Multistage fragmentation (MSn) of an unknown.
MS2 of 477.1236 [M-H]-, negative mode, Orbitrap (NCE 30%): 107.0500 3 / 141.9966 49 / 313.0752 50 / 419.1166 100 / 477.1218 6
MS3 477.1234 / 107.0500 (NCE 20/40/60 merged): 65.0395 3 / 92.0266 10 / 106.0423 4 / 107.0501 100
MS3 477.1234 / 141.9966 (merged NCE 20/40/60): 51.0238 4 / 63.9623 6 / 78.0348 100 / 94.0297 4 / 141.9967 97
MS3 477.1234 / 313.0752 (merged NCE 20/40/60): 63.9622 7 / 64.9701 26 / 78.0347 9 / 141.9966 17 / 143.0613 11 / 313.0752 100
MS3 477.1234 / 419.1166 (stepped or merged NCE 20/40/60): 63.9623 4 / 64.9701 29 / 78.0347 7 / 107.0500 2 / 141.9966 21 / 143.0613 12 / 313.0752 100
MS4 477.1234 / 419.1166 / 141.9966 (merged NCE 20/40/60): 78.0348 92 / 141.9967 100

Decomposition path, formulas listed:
C24H21N4O5S-, minus C17H14N4O4S gives C7H7O-
C24H21N4O5S-, minus C19H17N3O3 gives C5H4NO2S-
C24H21N4O5S-, minus C9H8O3 gives C15H13N4O2S-
C24H21N4O5S-, minus C2H2O2 gives C22H19N4O3S-, minus C17H15N3O gives C5H4NO2S-
formula: C24H22N4O5S
class: Organoheterocyclic compounds > Azoles > Pyrazoles
smiles: O=C(O)COc1cccc(CN(Cc2ccc(-n3cccn3)cc2)S(=O)(=O)c2cccnc2)c1
name: Taprenepag
